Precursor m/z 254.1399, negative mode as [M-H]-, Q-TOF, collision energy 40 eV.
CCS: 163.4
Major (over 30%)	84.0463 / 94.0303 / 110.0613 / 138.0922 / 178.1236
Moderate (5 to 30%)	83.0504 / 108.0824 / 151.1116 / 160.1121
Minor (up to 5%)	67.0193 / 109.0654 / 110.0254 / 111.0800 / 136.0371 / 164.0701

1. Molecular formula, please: C13H21NO4
2. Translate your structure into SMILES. COC1(C)CC(NC(=O)C2CC2C(=O)O)C1(C)C
